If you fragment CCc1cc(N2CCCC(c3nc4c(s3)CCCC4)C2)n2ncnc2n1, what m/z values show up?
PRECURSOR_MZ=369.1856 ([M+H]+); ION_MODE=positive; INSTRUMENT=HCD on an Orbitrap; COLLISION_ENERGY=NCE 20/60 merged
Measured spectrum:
369.1852 (100, C19H25N6S+), 216.1243 (25, C11H14N5+), 206.0996 (61, C12H16NS+), 191.0760 (14, C11H13NS+), 178.0683 (25, C10H12NS+), 177.0605 (10, C10H11NS+), 176.0929 (23, C8H10N5+), 152.0526 (34, C8H10NS+)
